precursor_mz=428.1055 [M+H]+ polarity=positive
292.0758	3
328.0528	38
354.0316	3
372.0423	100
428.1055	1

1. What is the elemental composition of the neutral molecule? C18H20Cl2FN5O2
2. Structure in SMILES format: CC(C)(C)OC(=O)N1C2CCC1CN(c1nc(Cl)nc3c(F)c(Cl)ncc13)C2
3. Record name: TERT-BUTYL 3-(2,7-DICHLORO-8-FLUOROPYRIDO[4,3-D]PYRIMIDIN-4-YL)-3,8-DIAZABICYCLO[3.2.1]OCTANE-8-CARBOXYLATE
4. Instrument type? Orbitrap ID-X
5. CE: NCE 30%
